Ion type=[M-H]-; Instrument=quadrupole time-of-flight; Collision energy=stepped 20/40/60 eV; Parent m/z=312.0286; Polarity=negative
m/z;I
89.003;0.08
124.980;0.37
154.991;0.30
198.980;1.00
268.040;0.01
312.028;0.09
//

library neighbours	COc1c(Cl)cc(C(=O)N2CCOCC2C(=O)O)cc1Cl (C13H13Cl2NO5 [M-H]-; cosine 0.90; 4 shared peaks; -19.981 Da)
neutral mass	313.0353
formula	C13H12ClNO6
precursor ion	C13H11ClNO6-
groups	carboxylic acid; amide; benzene ring; morpholine; aryl chloride
smiles	O1CCN(C(=O)c2cc(Cl)c3c(c2)OCO3)C(C(=O)O)C1
